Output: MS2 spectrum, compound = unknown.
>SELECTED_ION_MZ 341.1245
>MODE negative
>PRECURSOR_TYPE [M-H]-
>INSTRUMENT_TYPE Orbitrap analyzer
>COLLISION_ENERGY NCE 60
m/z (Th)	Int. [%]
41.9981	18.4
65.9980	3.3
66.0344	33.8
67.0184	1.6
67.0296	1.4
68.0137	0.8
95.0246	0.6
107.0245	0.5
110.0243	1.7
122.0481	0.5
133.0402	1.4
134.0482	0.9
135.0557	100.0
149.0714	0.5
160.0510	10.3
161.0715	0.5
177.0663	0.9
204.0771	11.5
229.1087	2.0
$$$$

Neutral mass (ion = [M-H]-): 341.1245 + 1.0073 = 342.1318 Da.
The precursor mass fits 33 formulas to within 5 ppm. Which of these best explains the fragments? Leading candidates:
C11H19N8O3P 0.0 ppm, 100%
C12H19ClN8O2 -0.5 ppm, 100%
C17H18N4O4 -3.0 ppm, 100%
C13H14N10O2 +4.8 ppm, 100%
Coverage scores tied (C17H18N4O4, C13H14N10O2); formula set to C17H18N4O4 (-3.0 ppm, RDBE 11).
The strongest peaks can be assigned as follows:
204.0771 C10H10N3O2-, loss of C7H7NO2
160.0510 C8H6N3O-, loss of C9H11NO3
135.0557 C7H7N2O-, loss of C10H10N2O3
66.0344 C4H4N-, loss of C13H13N3O4
41.9981 CNO-, loss of C16H17N3O3; cyanate
Substructures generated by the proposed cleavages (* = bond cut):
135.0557 *c1cc(=O)[nH]c(C2CC2)n1
Match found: C17H18N4O4 / O=C(c1ccoc1)N1CCN(C(=O)c2cc(=O)[nH]c(C3CC3)n2)CC1
